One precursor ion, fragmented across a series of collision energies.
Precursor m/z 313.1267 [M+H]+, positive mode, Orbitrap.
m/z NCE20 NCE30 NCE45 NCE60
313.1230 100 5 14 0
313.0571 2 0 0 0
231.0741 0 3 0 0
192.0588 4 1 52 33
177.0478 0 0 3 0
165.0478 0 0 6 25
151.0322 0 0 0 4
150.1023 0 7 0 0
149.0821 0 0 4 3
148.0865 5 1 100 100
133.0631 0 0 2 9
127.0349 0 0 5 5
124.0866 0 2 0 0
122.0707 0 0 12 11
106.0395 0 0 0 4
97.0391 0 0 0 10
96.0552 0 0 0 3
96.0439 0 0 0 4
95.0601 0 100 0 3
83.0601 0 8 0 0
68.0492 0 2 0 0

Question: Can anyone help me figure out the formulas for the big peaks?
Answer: 148.0865 C8H10N3+, 122.0707 C6H8N3+, 95.0601 C5H7N2+
Question: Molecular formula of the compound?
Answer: C14H15F3N4O
Question: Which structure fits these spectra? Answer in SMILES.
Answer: c1(CN2CC(Oc3ccnc(C(F)(F)F)c3)C2)cncn1C
Question: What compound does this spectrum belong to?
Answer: 4-({1-[(1-methyl-1H-imidazol-5-yl)methyl]azetidin-3-yl}oxy)-2-(trifluoromethyl)pyridine
